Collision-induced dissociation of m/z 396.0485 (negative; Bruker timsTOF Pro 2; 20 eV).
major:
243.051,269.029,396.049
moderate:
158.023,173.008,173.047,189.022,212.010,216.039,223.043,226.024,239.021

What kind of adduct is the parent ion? [M-H]-. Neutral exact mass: 397.0553. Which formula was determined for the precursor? C16H10ClF3N5O2-. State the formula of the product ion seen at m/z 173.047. C8H5N4O-. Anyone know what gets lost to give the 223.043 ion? C7H5ClFNO. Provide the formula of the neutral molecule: C16H11ClF3N5O2. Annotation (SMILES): COc1ccc(-n2ncc(C(=O)Nc3cccc(Cl)c3)c2C(F)(F)F)nn1.
